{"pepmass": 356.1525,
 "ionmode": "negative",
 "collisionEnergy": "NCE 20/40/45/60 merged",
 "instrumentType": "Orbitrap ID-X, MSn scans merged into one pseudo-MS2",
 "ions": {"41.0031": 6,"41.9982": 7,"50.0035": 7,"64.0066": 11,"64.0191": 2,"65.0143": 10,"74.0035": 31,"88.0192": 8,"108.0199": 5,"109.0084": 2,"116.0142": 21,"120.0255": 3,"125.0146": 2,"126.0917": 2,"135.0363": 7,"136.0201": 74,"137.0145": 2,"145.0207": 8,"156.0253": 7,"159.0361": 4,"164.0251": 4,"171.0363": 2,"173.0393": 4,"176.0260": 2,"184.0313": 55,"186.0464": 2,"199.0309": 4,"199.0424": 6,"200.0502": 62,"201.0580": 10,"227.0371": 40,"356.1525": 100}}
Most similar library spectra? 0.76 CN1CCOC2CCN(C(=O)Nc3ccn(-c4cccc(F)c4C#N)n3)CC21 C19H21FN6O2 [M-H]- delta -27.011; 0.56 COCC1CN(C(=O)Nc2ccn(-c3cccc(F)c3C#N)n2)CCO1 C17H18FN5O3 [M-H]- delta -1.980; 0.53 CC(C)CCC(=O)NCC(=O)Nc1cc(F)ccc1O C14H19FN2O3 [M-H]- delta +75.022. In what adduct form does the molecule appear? [M-H]-. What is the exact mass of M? 357.1601. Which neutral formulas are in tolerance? C18H20FN5O2 (-0.9 ppm), C9H22F2N9O2P (-1.2 ppm), C13H21ClFN9 (+1.5 ppm), C19H24N3O2P (-2.3 ppm), C17H27NO5S (-3.4 ppm); 27 CHNOPSFCl formulas within 5 ppm. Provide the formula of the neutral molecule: C18H20FN5O2. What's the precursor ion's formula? C18H19FN5O2-. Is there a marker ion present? 41.9982 = cyanate. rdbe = 11. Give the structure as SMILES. N#Cc1c(F)cccc1-n1ccc(NC(=O)N2CCC(CCO)CC2)n1. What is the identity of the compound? N-[1-(2-cyano-3-fluorophenyl)-1H-pyrazol-3-yl]-4-(2-hydroxyethyl)piperidine-1-carboxamide.
